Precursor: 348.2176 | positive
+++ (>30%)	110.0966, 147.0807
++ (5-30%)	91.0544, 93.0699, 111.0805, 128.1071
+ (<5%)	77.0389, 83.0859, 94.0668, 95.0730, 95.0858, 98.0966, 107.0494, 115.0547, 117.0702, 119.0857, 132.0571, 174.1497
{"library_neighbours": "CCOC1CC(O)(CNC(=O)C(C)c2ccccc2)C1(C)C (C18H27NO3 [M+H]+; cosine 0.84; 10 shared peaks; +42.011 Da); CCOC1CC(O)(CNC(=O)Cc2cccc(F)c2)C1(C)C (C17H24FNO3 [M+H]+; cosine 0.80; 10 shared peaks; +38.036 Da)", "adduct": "[M+H]+", "formula": "C20H29NO4", "fragments": "147.0807 C10H11O+, 110.0966 C7H12N+, 91.0544 C7H7+", "diagnostic_ions": "91.0544 = benzyl/tropylium; 77.0389 = phenyl", "name": "N-[3-ethoxy-1-(hydroxymethyl)-2,2-dimethylcyclobutyl]-6-methoxy-2,3-dihydro-1H-indene-1-carboxamide", "smiles": "CCOC1CC(CO)(NC(=O)C2CCc3ccc(OC)cc32)C1(C)C", "instrument": "Bruker timsTOF Pro 2", "collision_energy": "40 eV", "ccs": "180.5"}
